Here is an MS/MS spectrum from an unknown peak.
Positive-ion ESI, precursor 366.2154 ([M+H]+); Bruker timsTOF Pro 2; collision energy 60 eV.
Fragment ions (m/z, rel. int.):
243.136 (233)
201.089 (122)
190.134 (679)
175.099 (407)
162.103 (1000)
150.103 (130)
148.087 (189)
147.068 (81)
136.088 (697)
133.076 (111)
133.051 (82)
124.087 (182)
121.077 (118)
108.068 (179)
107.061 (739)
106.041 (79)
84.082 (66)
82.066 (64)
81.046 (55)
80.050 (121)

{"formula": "C18H23N9", "smiles": "N(c1cc(-n2cccn2)nc(N)n1)C1CCCN(c2cc(C)nc(C)n2)C1"}
